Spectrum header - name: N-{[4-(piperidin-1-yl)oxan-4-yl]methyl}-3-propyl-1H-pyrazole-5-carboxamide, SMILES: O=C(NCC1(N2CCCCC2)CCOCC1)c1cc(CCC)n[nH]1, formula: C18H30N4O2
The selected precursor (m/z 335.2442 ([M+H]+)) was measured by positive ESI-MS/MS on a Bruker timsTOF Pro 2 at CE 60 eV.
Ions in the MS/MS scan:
86.096 15 C5H12N+,
97.065 5 C6H9O+,
108.032 8 C5H4N2O+,
137.071 100 C7H9N2O+
